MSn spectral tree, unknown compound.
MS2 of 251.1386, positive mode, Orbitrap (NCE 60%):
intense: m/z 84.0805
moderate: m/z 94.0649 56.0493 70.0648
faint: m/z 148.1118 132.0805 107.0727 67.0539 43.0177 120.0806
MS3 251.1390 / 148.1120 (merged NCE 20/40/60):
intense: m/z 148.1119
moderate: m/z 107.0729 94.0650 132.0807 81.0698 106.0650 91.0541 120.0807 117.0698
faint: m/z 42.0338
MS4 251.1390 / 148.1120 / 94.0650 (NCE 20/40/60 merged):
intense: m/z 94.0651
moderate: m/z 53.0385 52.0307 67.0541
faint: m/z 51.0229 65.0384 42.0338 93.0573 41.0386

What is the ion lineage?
C13H19N2O3+, minus C3H5NO3 gives C10H14N+, minus C4H6 gives C6H8N+
Q: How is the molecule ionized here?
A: [M+H]+
Q: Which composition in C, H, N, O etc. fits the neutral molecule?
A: C13H18N2O3
Q: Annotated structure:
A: CC(=O)N1CCCCC1c1ccc(C(=O)O)n1C
